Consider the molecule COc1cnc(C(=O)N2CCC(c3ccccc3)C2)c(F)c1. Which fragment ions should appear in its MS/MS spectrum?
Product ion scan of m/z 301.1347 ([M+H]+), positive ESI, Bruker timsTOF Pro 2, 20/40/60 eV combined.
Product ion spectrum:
301.1353, 1000 C17H18FN2O2+
126.0361, 907 C6H5FNO+
154.0309, 662 C7H5FNO2+
111.0124, 228 C5H2FNO+
144.0466, 81
183.0574, 73 C8H8FN2O2+
131.0864, 62
96.0255, 56 C5H3FN+
83.0176, 30 C4H2FN+
78.0349, 29
171.0574, 26 C7H8FN2O2+
91.0553, 26
172.0417, 22
Ion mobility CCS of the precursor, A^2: 167.6
